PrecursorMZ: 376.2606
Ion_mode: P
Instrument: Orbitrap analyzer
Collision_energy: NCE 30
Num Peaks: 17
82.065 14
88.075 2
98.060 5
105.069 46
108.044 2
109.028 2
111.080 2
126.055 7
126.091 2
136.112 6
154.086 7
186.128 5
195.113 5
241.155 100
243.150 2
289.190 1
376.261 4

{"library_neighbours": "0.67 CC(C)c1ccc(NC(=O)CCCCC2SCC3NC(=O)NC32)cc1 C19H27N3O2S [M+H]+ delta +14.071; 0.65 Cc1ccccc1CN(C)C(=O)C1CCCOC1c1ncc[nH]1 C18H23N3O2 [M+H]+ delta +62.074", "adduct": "[M+H]+", "candidate_formulas": "C14H33N9OS (+1.2 ppm), C21H33N3O3 (+3.0 ppm), C19H35F2N3S (+3.6 ppm), C11H31F2N9O3 (+4.1 ppm); 9 CHNOPSFCl formulas within 5 ppm", "formula": "C21H33N3O3", "fragments": "241.155 C12H21N2O3+; 105.069 C8H9+; 82.065 C5H8N+", "smiles": "C(NC(=O)N(C)Cc1cccc(C)c1)C1(N2CCOCC2)CC(OCC)C1"}
